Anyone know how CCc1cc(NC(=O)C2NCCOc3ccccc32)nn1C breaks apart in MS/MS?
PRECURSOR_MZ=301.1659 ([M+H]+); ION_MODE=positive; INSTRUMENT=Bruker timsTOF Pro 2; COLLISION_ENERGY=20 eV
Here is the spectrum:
m/z=148.076 ab=100 / m/z=126.103 ab=20 / m/z=301.167 ab=15 / m/z=154.098 ab=12
m/z=273.171 ab=4 / m/z=136.087 ab=2
